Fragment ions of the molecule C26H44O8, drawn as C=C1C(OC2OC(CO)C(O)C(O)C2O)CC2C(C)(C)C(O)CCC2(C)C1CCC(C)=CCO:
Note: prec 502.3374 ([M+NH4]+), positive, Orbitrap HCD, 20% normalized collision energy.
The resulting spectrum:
MINOR, <5% | 161.133 [C12H17+]	187.148 [C14H19+]
INTERMEDIATE, 5-30% | 305.248 [C20H33O2+]
DOMINANT, >30% | 269.227 [C20H29+]	287.238 [C20H31O+]
